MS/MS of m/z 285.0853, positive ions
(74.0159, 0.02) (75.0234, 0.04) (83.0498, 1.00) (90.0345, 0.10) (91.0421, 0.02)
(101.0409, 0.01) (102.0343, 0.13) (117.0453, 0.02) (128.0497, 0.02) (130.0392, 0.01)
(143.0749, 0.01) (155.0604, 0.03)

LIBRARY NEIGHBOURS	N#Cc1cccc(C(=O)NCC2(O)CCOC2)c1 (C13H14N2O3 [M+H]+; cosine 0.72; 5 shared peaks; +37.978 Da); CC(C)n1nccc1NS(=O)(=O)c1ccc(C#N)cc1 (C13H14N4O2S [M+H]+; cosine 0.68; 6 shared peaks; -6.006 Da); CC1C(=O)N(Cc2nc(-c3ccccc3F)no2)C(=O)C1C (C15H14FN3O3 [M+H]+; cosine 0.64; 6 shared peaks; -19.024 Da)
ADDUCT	[M+H]+
CANDIDATE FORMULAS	C8H17FN4O2S2 (+1.2 ppm), C13H11F3N2O2 (+2.7 ppm), C8H14F2N4O3S (+9.0 ppm); 40 CHNOPSFCl formulas within 10 ppm
FORMULA	C13H11F3N2O2
FRAGMENTS	155.0604 C10H7N2+, 75.0234 C6H3+
RDBE	8
SMILES	CC1CC1c1nc(-c2ccccc2OC(F)(F)F)no1
INSTRUMENT	Bruker timsTOF Pro 2
COLLISION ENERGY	60 eV
CCS	155.4
